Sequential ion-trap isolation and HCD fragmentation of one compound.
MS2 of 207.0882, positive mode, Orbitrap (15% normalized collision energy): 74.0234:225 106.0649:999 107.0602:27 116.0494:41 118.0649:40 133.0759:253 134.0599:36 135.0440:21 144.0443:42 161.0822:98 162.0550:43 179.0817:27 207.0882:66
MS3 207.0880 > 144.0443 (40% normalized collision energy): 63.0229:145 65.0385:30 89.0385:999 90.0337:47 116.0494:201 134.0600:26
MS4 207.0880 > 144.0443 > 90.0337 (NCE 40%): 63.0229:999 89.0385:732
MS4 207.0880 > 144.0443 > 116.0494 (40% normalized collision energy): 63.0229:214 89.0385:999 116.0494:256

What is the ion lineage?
C9H11N4O2+ -(H5N3O)-> C9H6NO+ -(C3H2O)-> C6H4N+
C9H11N4O2+ -(H5N3O)-> C9H6NO+ -(CO)-> C8H6N+
{"adduct": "[M+H]+", "formula": "C9H10N4O2", "name": "4-Azido-L-phenylalanine", "smiles": "[N-]=[N+]=Nc1ccc(CC(N)C(=O)O)cc1"}
